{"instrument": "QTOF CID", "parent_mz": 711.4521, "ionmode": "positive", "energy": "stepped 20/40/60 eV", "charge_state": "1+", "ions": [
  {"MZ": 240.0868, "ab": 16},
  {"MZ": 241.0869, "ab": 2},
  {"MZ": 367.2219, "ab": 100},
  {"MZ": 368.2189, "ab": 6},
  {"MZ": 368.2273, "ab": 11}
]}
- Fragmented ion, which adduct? [2M+Na]+
- Mass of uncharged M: 344.2325
- What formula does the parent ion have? C36H56N12NaO2+
- Note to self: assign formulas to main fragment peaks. 367.2219 C18H28N6NaO+, 240.0868 C10H11N5NaO+
- The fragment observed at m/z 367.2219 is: C18H28N6NaO+
- Give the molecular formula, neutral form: C18H28N6O
- What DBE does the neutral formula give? 8
- What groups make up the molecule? urea, imidazole
- Identify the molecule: 1-[bis(1-methyl-1H-imidazol-2-yl)methyl]-3-(1,2,2,3,3-pentamethylcyclopropyl)urea
- Structure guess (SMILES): Cn1ccnc1C(NC(=O)NC1(C)C(C)(C)C1(C)C)c1nccn1C
